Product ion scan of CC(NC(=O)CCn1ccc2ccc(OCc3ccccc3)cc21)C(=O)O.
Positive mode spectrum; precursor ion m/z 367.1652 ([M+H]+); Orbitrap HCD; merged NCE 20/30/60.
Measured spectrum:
{"peakList": {"65.038": 3, "90.055": 3, "91.054": 100, "130.065": 2, "145.052": 2, "146.060": 7, "158.060": 4, "160.076": 6, "200.070": 3, "220.108": 3, "236.107": 51, "276.110": 10, "278.118": 22, "321.160": 4, "367.165": 21}}
